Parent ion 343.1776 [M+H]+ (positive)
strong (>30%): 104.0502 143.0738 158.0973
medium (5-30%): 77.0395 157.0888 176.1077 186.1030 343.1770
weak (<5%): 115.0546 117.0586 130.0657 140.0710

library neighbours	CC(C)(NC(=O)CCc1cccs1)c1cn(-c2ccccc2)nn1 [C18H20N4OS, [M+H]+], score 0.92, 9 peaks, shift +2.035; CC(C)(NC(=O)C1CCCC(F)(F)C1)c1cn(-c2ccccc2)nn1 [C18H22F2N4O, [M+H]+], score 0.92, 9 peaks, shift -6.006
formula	C18H22N4O3
name	rac-(1R,3S)-3-{[2-(1-phenyl-1H-1,2,3-triazol-4-yl)propan-2-yl]carbamoyl}cyclopentane-1-carboxylic acid
smiles	CC(C)(NC(=O)C1CCC(C(=O)O)C1)c1cn(-c2ccccc2)nn1
instrument	Bruker timsTOF Pro 2
collision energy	stepped 20/40/60 eV
ccs	183.8
